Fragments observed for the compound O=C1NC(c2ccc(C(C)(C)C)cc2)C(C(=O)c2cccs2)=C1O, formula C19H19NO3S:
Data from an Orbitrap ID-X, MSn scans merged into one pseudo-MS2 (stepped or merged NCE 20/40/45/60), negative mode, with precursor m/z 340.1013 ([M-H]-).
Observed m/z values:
• pk 41.998 12 = CNO-
• pk 56.980 3
• pk 82.996 19 = C4H3S-
• pk 187.112 3 = C13H15O-
• pk 199.059 2 = C13H11S-
• pk 215.090 2
• pk 225.074 20
• pk 226.082 4
• pk 239.090 2 = C16H15S-
• pk 241.106 92 = C16H17S-
• pk 253.069 5 = C16H13OS-
• pk 256.098 6 = C15H14NO3-
• pk 269.100 56 = C17H17OS-
• pk 297.095 10 = C18H17O2S-
• pk 340.101 100 = C19H18NO3S-
